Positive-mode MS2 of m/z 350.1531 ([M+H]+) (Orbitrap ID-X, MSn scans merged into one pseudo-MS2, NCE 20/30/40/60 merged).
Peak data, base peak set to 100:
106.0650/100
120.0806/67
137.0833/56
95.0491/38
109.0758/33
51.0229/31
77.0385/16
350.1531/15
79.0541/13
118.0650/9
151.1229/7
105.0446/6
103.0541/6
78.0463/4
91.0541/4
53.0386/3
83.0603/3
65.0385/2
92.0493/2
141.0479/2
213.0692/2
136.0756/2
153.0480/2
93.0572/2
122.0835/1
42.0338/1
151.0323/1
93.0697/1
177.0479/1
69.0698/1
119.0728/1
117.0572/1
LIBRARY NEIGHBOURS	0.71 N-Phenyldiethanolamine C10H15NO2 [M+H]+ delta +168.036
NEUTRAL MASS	349.1460
FORMULA	C17H23N3O3S
FRAGMENTS	151.1229 C9H15N2+; 137.0833 C8H11NO+; 120.0806 C8H10N+; 118.0650 C8H8N+; 109.0758 C6H9N2+; 106.0650 C7H8N+; 79.0541 C6H7+; 77.0385 C6H5+
RDBE	8
SMILES	Cn1cc(S(=O)(=O)N(CCO)c2ccccc2)c(C2CCCC2)n1
